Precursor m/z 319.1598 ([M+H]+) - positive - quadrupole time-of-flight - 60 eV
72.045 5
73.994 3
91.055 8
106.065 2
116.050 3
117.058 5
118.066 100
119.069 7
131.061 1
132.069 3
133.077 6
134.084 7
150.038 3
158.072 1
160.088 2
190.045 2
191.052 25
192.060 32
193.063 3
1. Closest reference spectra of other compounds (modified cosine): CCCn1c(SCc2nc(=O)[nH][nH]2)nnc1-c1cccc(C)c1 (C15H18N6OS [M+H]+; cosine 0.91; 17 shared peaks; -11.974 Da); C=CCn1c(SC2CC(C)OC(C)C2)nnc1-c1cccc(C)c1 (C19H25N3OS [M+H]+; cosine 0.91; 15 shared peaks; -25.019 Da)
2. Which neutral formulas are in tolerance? C16H28ClO2P (+3.1 ppm), C16H22N4OS (+3.4 ppm), C20H24ClF (-8.0 ppm); 33 CHNOPSFCl formulas within 10 ppm
3. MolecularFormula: C16H22N4OS
4. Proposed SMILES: Cc1ccc(-c2nnc(SC(C(=O)N(C)C)C(C)C)[nH]2)cc1
